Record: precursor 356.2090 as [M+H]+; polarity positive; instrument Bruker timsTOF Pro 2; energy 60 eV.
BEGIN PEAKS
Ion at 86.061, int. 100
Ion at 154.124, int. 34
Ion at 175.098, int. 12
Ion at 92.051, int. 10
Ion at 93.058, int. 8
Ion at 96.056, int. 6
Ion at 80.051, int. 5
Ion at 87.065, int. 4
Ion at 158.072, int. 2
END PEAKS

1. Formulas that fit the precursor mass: C19H25N5O2 (+2.5 ppm), C11H29N7O4S (+4.4 ppm), C14H25F4N5O (+6.2 ppm), C14H23F2N9 (-7.7 ppm); 32 CHNOPSFCl formulas within 10 ppm
2. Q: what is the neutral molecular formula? C19H25N5O2
3. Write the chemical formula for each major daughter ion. 175.098 C9H11N4+; 154.124 C9H16NO+; 86.061 C4H8NO+
4. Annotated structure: O=C(Nc1ccn(Cc2ccncc2)n1)C1COCCN1C1CCCC1
